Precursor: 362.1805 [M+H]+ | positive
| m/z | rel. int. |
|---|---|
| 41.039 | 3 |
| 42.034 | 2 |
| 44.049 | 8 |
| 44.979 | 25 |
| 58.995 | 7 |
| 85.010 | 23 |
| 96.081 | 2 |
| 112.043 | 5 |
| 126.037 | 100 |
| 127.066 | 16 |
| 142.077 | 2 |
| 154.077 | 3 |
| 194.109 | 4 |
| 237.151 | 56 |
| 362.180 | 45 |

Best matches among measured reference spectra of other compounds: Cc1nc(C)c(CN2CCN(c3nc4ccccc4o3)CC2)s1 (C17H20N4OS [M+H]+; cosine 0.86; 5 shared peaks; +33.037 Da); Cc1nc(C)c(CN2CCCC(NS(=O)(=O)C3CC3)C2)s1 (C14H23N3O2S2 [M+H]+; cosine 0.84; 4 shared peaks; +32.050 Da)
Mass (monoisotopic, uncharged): 361.1736
Formula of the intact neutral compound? C18H24FN5S
Calculated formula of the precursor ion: C18H25FN5S+
What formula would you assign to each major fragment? 237.151 C12H18FN4+; 127.066 C6H8FN2+; 126.037 C6H8NS+
Which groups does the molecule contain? tertiary amine; pyrrolidine; thiazole; pyrimidine; aryl fluoride
Give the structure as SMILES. CCc1ncnc(N2CC3CN(Cc4sc(C)nc4C)CC3C2)c1F
Instrument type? Orbitrap ID-X, MSn scans merged into one pseudo-MS2
Collision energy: merged NCE 15/20/30/40/60
